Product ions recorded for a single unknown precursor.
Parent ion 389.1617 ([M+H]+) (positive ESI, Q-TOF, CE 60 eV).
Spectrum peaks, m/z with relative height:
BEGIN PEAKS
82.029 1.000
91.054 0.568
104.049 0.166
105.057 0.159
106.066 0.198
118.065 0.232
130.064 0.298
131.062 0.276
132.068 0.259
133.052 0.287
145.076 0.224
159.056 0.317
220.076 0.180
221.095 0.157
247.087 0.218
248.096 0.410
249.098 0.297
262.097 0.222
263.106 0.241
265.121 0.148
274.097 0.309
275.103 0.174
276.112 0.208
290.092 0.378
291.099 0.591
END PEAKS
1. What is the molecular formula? C22H20N4O3
2. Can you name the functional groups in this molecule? amide, methoxy, benzene ring, pyrazole
3. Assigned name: N-[3-(2-methoxyphenyl)-1-(4-methylphenyl)-1H-pyrazol-5-yl]-3-methyl-1,2-oxazole-5-carboxamide
4. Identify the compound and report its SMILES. COc1ccccc1-c1cc(NC(=O)c2cc(C)no2)n(-c2ccc(C)cc2)n1
